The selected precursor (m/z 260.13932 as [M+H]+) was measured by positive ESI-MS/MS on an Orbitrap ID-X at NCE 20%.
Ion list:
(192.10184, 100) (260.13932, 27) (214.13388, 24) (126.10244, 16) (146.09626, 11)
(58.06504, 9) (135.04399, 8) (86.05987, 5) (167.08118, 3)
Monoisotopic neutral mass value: 259.1321. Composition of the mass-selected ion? C14H18N3O2+. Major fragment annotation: 214.13388 C13H16N3+, 192.10184 C11H14NO2+, 126.10244 C6H12N3+. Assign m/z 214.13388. C13H16N3+. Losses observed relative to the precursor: CH2O2 (formic acid (or H2O + CO)) to 214.13388. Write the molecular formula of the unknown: C14H17N3O2. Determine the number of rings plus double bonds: 8. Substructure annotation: carboxylic acid; tertiary amine; benzene ring; pyrazole. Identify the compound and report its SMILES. CN(CCn1cccn1)C(C(=O)O)c1ccccc1.
